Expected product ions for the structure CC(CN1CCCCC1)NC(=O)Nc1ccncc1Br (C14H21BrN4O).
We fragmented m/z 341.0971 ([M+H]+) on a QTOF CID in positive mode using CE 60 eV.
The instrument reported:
256.006 5
198.951 29 "C6H4BrN2O+"
196.973 3
172.971 13 "C5H6BrN2+"
126.128 100 "C8H16N+"
124.112 8 "C8H14N+"
120.056 5 "C6H6N3+"
120.032 26 "C6H4N2O+"
119.026 50 "C6H3N2O+"
96.080 5 "C6H10N+"
94.064 5 "C6H8N+"
94.027 5
91.030 12 "C5H3N2+"
86.096 6 "C5H12N+"
84.082 5 "C5H10N+"
82.029 3 "C4H4NO+"
CCS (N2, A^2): 171.9
